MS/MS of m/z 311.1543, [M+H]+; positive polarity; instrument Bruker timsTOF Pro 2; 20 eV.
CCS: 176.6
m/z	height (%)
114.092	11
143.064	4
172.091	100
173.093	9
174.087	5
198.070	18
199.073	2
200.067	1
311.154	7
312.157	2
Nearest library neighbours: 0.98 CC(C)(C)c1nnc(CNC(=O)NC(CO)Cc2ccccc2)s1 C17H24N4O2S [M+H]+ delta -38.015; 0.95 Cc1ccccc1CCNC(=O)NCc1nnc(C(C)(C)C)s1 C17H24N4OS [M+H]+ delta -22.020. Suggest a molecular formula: C14H22N4O2S. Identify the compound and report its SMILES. CC(C)(C)c1nnc(CNC(=O)NC2CC3CCC2O3)s1.
